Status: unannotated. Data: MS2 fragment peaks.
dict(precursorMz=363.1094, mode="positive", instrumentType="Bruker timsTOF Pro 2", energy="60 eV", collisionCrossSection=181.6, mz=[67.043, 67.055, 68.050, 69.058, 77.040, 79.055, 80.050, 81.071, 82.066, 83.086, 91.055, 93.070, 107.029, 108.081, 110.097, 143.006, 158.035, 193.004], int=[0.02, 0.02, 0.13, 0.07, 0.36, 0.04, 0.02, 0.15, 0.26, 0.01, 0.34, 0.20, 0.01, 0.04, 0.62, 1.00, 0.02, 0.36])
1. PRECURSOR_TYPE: [M+H]+
2. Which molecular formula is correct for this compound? C16H18ClF3N2O2
3. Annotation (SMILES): C(F)(F)(F)C(NC(=O)N1CCC2CCC(O)C21)c1ccc(Cl)cc1
